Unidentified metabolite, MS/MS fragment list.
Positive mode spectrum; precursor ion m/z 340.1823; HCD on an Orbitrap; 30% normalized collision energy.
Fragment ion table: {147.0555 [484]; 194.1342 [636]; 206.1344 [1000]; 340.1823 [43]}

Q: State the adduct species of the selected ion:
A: [M+H]+
Q: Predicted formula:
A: C20H22FN3O
Q: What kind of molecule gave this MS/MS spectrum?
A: Organoheterocyclic compounds > Piperidines > Benzylpiperidines
Q: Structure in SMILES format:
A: Oc1ccc2nc(CN3CCC(Cc4ccccc4F)CC3)[nH]c2c1
